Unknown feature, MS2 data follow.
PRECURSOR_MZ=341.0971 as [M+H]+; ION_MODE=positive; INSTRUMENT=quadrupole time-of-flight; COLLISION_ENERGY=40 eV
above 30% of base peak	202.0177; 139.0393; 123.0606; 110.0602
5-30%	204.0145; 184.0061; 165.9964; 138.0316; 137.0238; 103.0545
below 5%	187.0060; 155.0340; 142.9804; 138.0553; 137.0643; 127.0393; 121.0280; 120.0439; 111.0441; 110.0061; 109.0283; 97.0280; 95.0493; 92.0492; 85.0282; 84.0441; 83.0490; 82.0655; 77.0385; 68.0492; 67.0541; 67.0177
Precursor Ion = C15H18FN2O4S+
Formula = C15H17FN2O4S
Groups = amide; sulfonamide; benzene ring; furan; aryl fluoride
Smiles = Cc1oc(C)c(S(N)(=O)=O)c1C(=O)NCCc1ccc(F)cc1
